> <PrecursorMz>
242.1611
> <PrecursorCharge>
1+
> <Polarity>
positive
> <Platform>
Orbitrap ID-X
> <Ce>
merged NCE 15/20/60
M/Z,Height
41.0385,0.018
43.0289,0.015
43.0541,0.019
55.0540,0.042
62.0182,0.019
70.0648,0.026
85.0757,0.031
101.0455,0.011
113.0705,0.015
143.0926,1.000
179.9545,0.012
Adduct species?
[M+H]+
Formula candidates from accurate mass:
C10H19N5O2 (-0.2 ppm), C7H20FN5O3 (-5.0 ppm)
Identify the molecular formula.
C10H19N5O2
Name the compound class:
Organoheterocyclic compounds > Azoles > Triazoles
Name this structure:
Amicarbazone
Report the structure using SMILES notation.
CC(C)c1nn(C(=O)NC(C)(C)C)c(=O)n1N
